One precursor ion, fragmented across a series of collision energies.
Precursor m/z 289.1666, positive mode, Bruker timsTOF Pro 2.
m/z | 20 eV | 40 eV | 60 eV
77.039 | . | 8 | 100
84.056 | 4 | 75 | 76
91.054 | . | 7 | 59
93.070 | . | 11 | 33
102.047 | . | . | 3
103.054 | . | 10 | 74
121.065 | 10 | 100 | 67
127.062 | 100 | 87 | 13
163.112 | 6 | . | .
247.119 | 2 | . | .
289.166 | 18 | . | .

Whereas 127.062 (C4H7N4O+) is the most intense fragment under gentle conditions, 77.039 (C6H5+) prevails under harsh ones.
- What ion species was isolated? [M+H]+
- Which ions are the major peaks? 127.062 C4H7N4O+, 121.065 C8H9O+, 103.054 C8H7+, 93.070 C7H9+, 91.054 C7H7+, 84.056 C3H6N3+, 77.039 C6H5+
- Top-ranked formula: C15H20N4O2
- SMILES: CC(C)Oc1ccc(C(C)NC(=O)c2cnnn2C)cc1
- Name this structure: 1-methyl-N-{1-[4-(propan-2-yloxy)phenyl]ethyl}-1H-1,2,3-triazole-5-carboxamide
